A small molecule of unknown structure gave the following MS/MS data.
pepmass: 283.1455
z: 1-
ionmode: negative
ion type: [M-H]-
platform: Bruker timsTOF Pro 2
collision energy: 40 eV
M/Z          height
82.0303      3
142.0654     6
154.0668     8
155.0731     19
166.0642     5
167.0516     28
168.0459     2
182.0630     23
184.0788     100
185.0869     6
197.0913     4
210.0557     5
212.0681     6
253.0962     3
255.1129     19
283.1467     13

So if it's [M-H]-, the molecule itself is 283.1455 + 1.0073 = 284.1528 Da.
Within 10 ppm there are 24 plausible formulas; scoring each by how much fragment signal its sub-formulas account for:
C8H22FN6O2P +0.7 ppm, 85%
C17H20N2O2 +1.1 ppm, 94%
C7H18F2N8O2 +2.5 ppm, 86%
C14H21FN2O3 -3.0 ppm, 87%
C10H17FN8O +6.5 ppm, 95%
Tie-break: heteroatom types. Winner C17H20N2O2 (+1.1 ppm, RDBE 9); runner-up C10H17FN8O needs more element kinds.
Fragment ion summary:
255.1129 C15H15N2O2-, loss of ethylene (C2H4)
210.0557 C13H8NO2-, loss of diethylamine (C4H11N)
185.0869 C12H11NO-, loss of C5H8NO
184.0788 C12H10NO-, loss of C5H9NO
182.0630 C12H8NO-, loss of C5H11NO
167.0516 C12H7O-, loss of C5H12N2O
155.0731 C11H9N-, loss of C6H10NO2
154.0668 C11H8N-, loss of C6H11NO2
142.0654 C10H8N-, loss of C7H11NO2
Substructures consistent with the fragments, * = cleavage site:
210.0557 *C(=O)c1cc(-c2ccccc2)c(C)[nH]c1=O
185.0869 *c1cc(-c2ccccc2)c(C)[nH]c1=O
184.0788 *c1cc(-c2ccccc2)c(C)[nH]c1=O
182.0630 *c1cc(-c2ccccc2)c(C)[nH]c1=O
Confirmed: c1ccccc1-c1cc(C(=O)N(CC)CC)c(=O)[nH]c1C (C17H20N2O2).
